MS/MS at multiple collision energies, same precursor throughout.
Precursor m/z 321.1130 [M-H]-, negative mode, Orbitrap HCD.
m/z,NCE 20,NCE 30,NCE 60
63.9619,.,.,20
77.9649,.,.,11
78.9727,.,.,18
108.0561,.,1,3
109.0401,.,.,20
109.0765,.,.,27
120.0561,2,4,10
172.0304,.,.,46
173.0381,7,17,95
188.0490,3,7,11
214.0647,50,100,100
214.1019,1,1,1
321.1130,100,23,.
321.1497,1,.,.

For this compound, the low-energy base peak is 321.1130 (C13H17N6O2S-) and the high-energy base peak is 214.0647 (C8H12N3O2S-).
Formula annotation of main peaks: 214.0647 C8H12N3O2S-, 188.0490 C6H10N3O2S-, 173.0381 C6H9N2O2S-, 120.0561 C6H6N3-, 109.0765 C6H9N2-, 78.9727 HNO2S-, 77.9649 NO2S-, 63.9619 O2S-. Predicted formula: C13H18N6O2S. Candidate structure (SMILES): Cc1nn(C)c(C)c1S(=O)(=O)NC1CN(c2cnccn2)C1.
